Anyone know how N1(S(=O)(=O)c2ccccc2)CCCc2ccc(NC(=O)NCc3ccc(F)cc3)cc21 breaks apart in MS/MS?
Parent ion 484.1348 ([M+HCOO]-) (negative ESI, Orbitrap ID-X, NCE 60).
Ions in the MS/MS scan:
44.9978 10
61.9881 3
63.9622 3 O2S-
141.0014 100 C6H5O2S-
145.0770 5 C9H9N2-
223.1242 32 C15H15N2-
